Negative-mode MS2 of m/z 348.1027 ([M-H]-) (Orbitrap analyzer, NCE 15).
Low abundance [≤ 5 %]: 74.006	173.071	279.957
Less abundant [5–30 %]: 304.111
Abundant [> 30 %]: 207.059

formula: C16H19N3O4S
fragments: 304.111 C15H18N3O2S-
neutral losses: CO2 (carbon dioxide) to 304.111
class: Organoheterocyclic compounds > Lactams > Beta lactams
smiles: CC1(C)SC2C(NC(=O)C(N)c3ccccc3)C(=O)N2C1C(=O)O
name: Ampicillin
